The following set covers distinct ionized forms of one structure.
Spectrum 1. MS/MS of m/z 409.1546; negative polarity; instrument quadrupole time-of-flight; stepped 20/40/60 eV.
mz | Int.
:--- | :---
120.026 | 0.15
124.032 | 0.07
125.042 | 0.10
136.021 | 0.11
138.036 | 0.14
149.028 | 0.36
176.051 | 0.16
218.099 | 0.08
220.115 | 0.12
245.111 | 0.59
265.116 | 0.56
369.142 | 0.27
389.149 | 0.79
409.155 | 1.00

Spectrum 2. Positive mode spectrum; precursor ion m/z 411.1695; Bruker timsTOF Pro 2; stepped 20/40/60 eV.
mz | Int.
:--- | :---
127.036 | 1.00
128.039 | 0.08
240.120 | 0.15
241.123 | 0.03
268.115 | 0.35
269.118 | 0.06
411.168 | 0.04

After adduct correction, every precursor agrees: 410.1619 from 409.1546 as [M-H]-, 410.1622 from 411.1695 as [M+H]+.
{"formula": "C21H22F4N2O2", "fragments": "from the [M+H]+ precursor, 268.115 C14H16F2NO2+, 127.036 C7H5F2+", "smiles": "CC(C)(CCC(=O)NCc1ccc(F)cc1F)C(=O)NCc1ccc(F)cc1F"}
